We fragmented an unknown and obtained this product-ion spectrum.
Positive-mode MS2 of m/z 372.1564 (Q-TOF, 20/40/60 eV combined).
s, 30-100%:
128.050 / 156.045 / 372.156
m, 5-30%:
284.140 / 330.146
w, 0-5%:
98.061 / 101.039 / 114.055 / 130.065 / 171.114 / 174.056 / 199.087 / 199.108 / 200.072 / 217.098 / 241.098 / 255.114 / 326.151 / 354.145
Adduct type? [M+H]+
From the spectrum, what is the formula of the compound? C19H21N3O5
Elucidated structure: CC(=O)N(CC(=O)O)CC1CN(C(=O)c2ccc3ncccc3c2)CCO1
